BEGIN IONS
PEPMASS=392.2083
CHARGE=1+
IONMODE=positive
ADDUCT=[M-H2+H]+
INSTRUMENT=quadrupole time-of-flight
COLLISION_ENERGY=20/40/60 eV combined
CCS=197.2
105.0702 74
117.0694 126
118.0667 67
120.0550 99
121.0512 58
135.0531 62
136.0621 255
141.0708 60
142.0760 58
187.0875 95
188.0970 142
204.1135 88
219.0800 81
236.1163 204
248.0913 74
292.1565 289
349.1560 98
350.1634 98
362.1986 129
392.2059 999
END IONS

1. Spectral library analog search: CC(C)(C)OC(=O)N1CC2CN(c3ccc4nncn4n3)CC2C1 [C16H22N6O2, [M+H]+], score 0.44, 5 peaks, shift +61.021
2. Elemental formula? C22H27N5O2
3. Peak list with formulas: 362.1986 C21H24N5O+, 350.1634 C19H20N5O2+, 349.1560 C19H19N5O2+, 292.1565 C17H18N5+, 136.0621 C5H6N5+, 118.0667 C8H8N+, 117.0694 C9H9+, 105.0702 C8H9+
4. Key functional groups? alcohol; benzene ring; imidazole; pyrimidine
5. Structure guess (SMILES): CC1(C)CN(c2ncnc3c2ncn3CC2(CO)COC2)CCc2ccccc21
6. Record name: (3-{[6-(1,1-dimethyl-2,3,4,5-tetrahydro-1H-3-benzazepin-3-yl)-9H-purin-9-yl]methyl}oxetan-3-yl)methanol
